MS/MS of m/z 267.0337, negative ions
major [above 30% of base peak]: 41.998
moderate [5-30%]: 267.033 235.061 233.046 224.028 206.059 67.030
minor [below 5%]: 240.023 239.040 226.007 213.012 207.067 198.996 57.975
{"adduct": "[M-H]-", "formula": "C13H8N4OS", "fragments": "224.028 C12H6N3S-, 67.030 C3H3N2-, 41.998 CNO-", "neutral_losses": "CHNO (isocyanic acid) to 224.028", "diagnostic_ions": "41.998 = cyanate", "smiles": "O=C1Nc2ccc3ncsc3c2C1=Cc1cnc[nH]1", "instrument": "Orbitrap ID-X", "collision_energy": "45% (normalized)"}
